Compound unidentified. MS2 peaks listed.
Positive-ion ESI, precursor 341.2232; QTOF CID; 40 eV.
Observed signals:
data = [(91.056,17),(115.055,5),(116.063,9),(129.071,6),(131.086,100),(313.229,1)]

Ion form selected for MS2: [M+H]+. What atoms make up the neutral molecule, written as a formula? C21H28N2O2. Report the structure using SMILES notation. Cc1cccc(C2(C(=O)N3CCC(C(=O)N4CCCC4)CC3)CC2)c1. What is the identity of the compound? 1-[1-(3-methylphenyl)cyclopropanecarbonyl]-4-(pyrrolidine-1-carbonyl)piperidine.
